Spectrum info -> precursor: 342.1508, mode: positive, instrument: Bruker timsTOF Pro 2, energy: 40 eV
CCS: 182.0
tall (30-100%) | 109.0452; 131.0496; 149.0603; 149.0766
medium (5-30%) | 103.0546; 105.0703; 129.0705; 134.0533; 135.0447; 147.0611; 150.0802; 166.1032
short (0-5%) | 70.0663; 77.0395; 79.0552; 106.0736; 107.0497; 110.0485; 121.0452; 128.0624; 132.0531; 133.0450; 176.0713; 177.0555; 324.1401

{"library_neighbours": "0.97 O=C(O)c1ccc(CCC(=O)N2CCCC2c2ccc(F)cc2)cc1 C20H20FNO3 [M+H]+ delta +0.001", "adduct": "[M+H]+", "candidate_formulas": "C20H20FNO3 (+2.4 ppm), C12H24FN3O5S (+4.3 ppm), C14H22F3NO5 (-4.3 ppm); 49 CHNOPSFCl formulas within 10 ppm", "formula": "C20H20FNO3", "fragments": "166.1032 C10H13FN+; 149.0766 C10H10F+; 147.0611 C10H8F+; 134.0533 C9H7F+; 131.0496 C9H7O+; 109.0452 C7H6F+; 105.0703 C8H9+; 103.0546 C8H7+", "name": "4-{3-[2-(3-fluorophenyl)pyrrolidin-1-yl]-3-oxopropyl}benzoic acid", "smiles": "c1(CCC(=O)N2CCCC2c2cccc(F)c2)ccc(C(=O)O)cc1"}
